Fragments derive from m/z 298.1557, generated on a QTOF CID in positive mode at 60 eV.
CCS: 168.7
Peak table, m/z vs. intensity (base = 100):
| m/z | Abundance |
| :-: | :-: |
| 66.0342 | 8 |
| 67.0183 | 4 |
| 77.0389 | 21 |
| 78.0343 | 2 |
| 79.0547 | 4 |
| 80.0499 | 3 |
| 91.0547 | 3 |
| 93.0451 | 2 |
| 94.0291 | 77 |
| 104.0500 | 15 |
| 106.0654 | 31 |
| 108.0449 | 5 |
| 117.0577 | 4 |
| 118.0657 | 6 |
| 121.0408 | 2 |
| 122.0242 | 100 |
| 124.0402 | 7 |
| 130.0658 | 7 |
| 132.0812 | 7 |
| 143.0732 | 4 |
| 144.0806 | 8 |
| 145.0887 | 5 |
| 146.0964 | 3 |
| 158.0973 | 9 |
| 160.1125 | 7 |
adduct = [M+H-H2O]+
formula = C17H21N3O3
smiles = CCCc1noc(CCC(=O)NC2CCOc3ccccc32)n1
